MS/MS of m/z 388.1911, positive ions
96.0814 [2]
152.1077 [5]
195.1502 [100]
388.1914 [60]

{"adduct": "[M+H]+", "candidate_formulas": "C20H26ClN5O (+3.2 ppm), C16H31ClFNO6 (+3.7 ppm), C23H24F3NO (+7.3 ppm), C15H35ClN3O2PS (-9.8 ppm); 74 CHNOPSFCl formulas within 10 ppm", "formula": "C20H26ClN5O", "fragments": "195.1502 C11H19N2O+, 152.1077 C9H14NO+", "name": "1'-{[5-(4-chlorophenyl)-4-methyl-4H-1,2,4-triazol-3-yl]methyl}-[1,4'-bipiperidin]-2-one", "smiles": "Cn1c(CN2CCC(N3CCCCC3=O)CC2)nnc1-c1ccc(Cl)cc1", "instrument": "Bruker timsTOF Pro 2", "collision_energy": "20 eV", "ccs": "198.2"}
